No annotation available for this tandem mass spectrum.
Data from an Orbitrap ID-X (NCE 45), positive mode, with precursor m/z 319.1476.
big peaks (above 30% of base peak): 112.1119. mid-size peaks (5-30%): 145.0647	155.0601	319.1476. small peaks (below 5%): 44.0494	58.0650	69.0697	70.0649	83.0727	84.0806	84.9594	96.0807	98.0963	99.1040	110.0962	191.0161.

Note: [M+H]+ assumed; M = 319.1476 - 1.0073 = 318.1403 Da.
The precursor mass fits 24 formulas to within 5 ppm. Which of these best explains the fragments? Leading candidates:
C8H24FN6O2PS 0.0 ppm, 99%
C17H22N2O2S +0.4 ppm, 99%
C15H16F2N6 -0.4 ppm, 95%
C12H17F3N6O -4.0 ppm, 93%
Parsimony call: C17H22N2O2S (+0.4 ppm, RDBE 8) beats C8H24FN6O2PS, which covers the fragments equally but needs more heteroatom kinds.
Explaining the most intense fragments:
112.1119 C7H14N+, loss of C10H9NO2S
58.0650 C3H8N+, loss of C14H15NO2S
Parts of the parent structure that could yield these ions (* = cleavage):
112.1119 *CC1CCN(C)CC1
This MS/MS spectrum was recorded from CN1CCC(CNS(=O)(=O)c2cccc3ccccc23)CC1, which has the formula C17H22N2O2S.
